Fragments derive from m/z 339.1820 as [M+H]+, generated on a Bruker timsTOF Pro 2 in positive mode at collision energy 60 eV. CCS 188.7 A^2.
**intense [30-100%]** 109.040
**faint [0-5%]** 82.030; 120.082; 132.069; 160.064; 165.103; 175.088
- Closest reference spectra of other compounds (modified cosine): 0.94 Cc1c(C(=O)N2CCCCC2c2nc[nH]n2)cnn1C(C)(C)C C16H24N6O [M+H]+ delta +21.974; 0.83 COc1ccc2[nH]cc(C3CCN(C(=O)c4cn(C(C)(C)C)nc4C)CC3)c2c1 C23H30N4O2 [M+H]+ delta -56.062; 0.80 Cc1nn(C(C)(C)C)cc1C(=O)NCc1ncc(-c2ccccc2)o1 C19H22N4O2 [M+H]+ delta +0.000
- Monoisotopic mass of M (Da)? 338.1743
- Formula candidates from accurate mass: C19H22N4O2 (+1.3 ppm), C13H28Cl2N6 (-1.6 ppm), C16H26ClF3N2 (+3.1 ppm); 39 CHNOPSFCl formulas within 10 ppm
- Proposed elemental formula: C19H22N4O2
- Assigned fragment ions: 175.088 C10H11N2O+; 109.040 C5H5N2O+
- Substructure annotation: amide, benzene ring, pyrazole
- Give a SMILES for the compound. Cc1c(NC(=O)c2cnn(CC(C)C)c2C)cccc1-c1ncco1
